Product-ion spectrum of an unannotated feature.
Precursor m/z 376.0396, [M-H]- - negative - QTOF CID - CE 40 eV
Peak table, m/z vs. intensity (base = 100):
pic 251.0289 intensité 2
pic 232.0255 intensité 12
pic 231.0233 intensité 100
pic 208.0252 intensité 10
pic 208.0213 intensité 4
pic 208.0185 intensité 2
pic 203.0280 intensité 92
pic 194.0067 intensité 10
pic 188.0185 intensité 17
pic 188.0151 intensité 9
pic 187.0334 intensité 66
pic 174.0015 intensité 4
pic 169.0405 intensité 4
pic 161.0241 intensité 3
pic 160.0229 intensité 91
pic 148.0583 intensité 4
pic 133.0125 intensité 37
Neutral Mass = 377.0457
Precursor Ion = C14H10F4N3O3S-
Fragments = 231.0233 C11H7N2O2S-, 203.0280 C10H7N2OS-, 187.0334 C10H7N2S-, 174.0015 C9H4NOS-
Formula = C14H11F4N3O3S
Rdbe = 9
Groups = amide, urea, benzene ring, thiazole, trifluoromethyl, aryl fluoride
Smiles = O=C(Cn1c(-c2ccccc2F)csc1=O)NC(=O)NCC(F)(F)F
Name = 1-{2-[4-(2-fluorophenyl)-2-oxo-2,3-dihydro-1,3-thiazol-3-yl]acetyl}-3-(2,2,2-trifluoroethyl)urea
